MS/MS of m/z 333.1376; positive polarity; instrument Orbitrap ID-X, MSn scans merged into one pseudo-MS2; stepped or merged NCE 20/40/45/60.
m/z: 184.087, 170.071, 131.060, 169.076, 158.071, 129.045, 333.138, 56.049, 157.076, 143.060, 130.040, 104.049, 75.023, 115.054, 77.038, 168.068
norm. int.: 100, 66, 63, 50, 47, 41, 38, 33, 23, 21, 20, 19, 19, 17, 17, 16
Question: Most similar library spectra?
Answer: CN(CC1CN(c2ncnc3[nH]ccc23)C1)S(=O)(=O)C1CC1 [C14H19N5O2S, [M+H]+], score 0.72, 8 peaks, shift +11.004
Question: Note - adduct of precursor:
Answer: [M+H]+
Question: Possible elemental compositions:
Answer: C16H20N4O2S (-1.1 ppm), C17H26Cl2O2 (-2.0 ppm), C16H17F5N2 (-2.6 ppm), C13H26F2O3S2 (+3.6 ppm); 31 CHNOPSFCl formulas within 5 ppm
Question: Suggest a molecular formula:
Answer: C16H20N4O2S
Question: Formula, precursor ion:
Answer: C16H21N4O2S+
Question: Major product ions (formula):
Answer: 184.087 C11H10N3+; 170.071 C10H8N3+; 169.076 C11H9N2+; 158.071 C9H8N3+; 157.076 C10H9N2+; 131.060 C8H7N2+; 129.045 C8H5N2+; 56.049 C3H6N+
Question: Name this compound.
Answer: N-methyl-N-{[1-(quinazolin-4-yl)azetidin-3-yl]methyl}cyclopropanesulfonamide
Question: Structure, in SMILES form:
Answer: CN(CC1CN(c2ncnc3ccccc23)C1)S(=O)(=O)C1CC1
